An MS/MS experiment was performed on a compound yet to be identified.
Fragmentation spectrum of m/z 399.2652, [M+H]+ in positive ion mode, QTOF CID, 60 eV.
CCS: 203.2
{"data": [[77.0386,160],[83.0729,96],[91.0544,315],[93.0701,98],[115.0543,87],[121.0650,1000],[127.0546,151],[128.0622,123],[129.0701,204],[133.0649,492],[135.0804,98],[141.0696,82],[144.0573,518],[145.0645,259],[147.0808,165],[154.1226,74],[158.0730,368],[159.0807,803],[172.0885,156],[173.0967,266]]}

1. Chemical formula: C24H34N2O3
2. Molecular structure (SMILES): COc1ccc(C2(C(=O)NC3CCN(C4CCOC4)CC3)CC3(CCC3)C2)cc1
